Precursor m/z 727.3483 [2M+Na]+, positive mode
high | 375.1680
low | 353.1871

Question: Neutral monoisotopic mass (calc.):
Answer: 352.1787
Question: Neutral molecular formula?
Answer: C21H24N2O3
Question: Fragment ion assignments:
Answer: 375.1680 C21H24N2NaO3+
Question: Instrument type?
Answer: Bruker timsTOF Pro 2
Question: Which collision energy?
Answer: 20 eV
Question: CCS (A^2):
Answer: 254.9
